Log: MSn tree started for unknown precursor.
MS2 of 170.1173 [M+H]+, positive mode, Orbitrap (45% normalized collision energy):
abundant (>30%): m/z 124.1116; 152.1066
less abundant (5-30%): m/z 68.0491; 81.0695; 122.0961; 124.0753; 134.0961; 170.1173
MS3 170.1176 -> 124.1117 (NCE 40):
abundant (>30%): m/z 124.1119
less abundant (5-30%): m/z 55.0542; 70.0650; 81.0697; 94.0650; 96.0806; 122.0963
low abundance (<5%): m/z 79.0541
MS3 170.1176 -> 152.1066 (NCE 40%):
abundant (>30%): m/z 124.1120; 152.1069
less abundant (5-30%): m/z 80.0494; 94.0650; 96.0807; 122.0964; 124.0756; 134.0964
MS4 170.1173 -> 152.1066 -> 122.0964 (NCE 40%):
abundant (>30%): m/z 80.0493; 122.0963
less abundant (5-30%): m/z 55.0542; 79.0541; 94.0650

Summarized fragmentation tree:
C9H16NO2+ -(CH2O2)-> C8H14N+
C9H16NO2+ -(H2O)-> C9H14NO+ -(CH2O)-> C8H12N+
formula: C9H15NO2
smiles: C(=O)(O)C1CC2CCCCN2C1
